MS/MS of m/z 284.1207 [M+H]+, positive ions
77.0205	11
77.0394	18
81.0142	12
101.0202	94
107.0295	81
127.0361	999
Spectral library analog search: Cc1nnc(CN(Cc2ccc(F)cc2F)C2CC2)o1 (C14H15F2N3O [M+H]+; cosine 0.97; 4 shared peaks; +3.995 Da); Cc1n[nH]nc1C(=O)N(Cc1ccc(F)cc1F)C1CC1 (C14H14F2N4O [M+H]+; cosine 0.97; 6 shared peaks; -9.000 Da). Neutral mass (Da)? 283.1132. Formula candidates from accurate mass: C13H15F2N3O2 (+0.7 ppm), C16H17N3S (-3.2 ppm), C10H16F3N3O3 (-3.4 ppm), C16H14FN3O (+4.7 ppm); 19 CHNOPSFCl formulas within 10 ppm. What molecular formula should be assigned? C13H15F2N3O2. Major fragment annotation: 127.0361 C7H5F2+, 107.0295 C7H4F+. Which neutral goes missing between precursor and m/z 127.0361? C6H11N3O2. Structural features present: amide, tertiary amine, benzene ring, pyrrolidine, aryl fluoride. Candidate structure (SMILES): NC(=O)C1CN(Cc2c(F)cccc2F)CC1C(N)=O. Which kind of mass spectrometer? Bruker timsTOF Pro 2. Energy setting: 60 eV. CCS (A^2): 159.2.
